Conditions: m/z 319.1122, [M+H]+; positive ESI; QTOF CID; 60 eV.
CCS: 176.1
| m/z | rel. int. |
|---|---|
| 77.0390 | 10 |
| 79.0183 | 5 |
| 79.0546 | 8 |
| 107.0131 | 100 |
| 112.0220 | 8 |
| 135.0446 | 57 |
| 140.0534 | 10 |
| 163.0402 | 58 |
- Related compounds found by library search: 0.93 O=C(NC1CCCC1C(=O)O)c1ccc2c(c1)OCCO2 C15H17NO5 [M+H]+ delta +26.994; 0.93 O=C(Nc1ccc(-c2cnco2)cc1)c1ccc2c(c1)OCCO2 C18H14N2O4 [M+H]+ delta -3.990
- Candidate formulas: C15H23ClO3S (-2.3 ppm), C16H18N2O3S (+3.5 ppm), C12H24ClFO4S (-5.9 ppm), C9H18F3N4O3P (-6.1 ppm), C13H16F2N2O5 (+6.9 ppm); 65 CHNOPSFCl formulas within 10 ppm
- Anyone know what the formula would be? C16H18N2O3S
- Interpreted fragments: 163.0402 C9H7O3+, 135.0446 C8H7O2+, 107.0131 C6H3O2+
- Motif-indicating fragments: 77.0390 = phenyl
- Structural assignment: Cc1csc(C(CC)NC(=O)c2ccc3c(c2)OCCO3)n1
